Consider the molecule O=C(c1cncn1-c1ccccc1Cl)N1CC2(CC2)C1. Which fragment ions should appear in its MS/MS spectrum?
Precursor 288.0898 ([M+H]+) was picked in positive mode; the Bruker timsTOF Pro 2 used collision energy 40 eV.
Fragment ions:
82.0288 = 18 [C4H4NO+]; 95.0243 = 14 [C4H3N2O+]; 117.0578 = 58; 138.0111 = 47; 150.0111 = 23; 151.0190 = 32; 178.0293 = 27; 179.0380 = 100 [C9H8ClN2+]; 180.0330 = 23; 183.0928 = 36; 205.0172 = 43 [C10H6ClN2O+]; 260.0591 = 67 [C13H11ClN3O+]
